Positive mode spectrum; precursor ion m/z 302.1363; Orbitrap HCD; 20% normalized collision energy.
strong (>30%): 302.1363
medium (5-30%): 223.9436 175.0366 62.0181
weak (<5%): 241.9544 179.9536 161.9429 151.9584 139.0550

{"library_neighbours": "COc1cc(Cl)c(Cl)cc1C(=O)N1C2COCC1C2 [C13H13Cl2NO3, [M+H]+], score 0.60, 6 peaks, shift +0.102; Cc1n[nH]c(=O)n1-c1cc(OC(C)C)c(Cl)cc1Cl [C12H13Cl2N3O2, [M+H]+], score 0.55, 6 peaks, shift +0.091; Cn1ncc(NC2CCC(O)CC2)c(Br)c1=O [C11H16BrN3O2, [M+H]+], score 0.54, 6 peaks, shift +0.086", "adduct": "[M+H]+", "formula": "C15H18F3NO2", "fragments": "175.0366 C8H6F3O+", "smiles": "C1C(O)CC2CCC1N2Cc1ccc(OC(F)(F)F)cc1"}
